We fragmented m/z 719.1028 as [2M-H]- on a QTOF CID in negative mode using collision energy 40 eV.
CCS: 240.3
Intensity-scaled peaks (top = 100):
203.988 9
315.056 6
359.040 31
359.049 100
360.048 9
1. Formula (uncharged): C14H17ClN2O5S
